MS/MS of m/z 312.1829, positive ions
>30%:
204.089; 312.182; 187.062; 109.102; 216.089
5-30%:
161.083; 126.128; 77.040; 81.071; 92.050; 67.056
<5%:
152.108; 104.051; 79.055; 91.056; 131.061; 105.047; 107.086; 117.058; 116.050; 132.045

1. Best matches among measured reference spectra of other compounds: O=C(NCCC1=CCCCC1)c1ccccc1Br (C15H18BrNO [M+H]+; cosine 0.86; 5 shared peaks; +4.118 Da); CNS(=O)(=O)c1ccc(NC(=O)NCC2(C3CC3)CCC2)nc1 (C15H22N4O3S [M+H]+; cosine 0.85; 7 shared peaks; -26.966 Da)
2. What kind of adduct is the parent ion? [M+H]+
3. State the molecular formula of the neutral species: C17H21N5O
4. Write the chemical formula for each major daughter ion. 216.089 C10H10N5O+; 204.089 C9H10N5O+; 187.062 C9H7N4O+; 161.083 C8H9N4+; 126.128 C8H16N+; 109.102 C8H13+; 81.071 C6H9+; 77.040 C6H5+
5. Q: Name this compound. 2-cyclopentyl-N-(2-phenyl-2H-1,2,3-triazol-4-yl)azetidine-1-carboxamide
6. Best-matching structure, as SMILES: c1ccccc1-n1ncc(NC(=O)N2CCC2C2CCCC2)n1
7. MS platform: Bruker timsTOF Pro 2
8. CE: stepped 20/40/60 eV
9. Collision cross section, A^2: 179.1
